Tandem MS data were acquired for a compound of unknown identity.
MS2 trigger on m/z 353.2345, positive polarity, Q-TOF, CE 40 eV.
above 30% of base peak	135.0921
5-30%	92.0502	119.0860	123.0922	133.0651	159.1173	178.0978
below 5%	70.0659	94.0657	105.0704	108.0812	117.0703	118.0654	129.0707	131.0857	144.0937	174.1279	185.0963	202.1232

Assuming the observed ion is [M+H]+, M is 353.2345 - 1.0073 = 352.2272 Da.
25 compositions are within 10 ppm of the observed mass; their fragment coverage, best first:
C21H28N4O +2.6 ppm, 100%
C18H29FN4O2 -0.7 ppm, 98%
C18H32N4OS -7.0 ppm, 98%
C19H33N2O2P -2.1 ppm, 95%
Fragment-based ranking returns C21H28N4O; error = +2.6 ppm, RDBE = 10.
Explained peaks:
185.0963 C13H13O+, loss of C8H16N4
178.0978 C9H12N3O+, loss of C12H17N
159.1173 C12H15+, loss of C9H14N4O
135.0921 C8H11N2+, loss of C13H18N2O
123.0922 C7H11N2+, loss of C14H18N2O
119.0860 C9H11+, loss of C12H18N4O
92.0502 C6H6N+, loss of C15H23N3O
Fragment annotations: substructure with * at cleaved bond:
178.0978 *C(=O)NCc1cccnc1N(C)C
159.1173 *CCCC(*)c1c(C)cccc1C
135.0921 *Cc1cccnc1N(C)C
123.0922 *c1cccnc1N(C)C
Annotation: Cc1cccc(C)c1C1CCCN1C(=O)NCc1cccnc1N(C)C, C21H28N4O
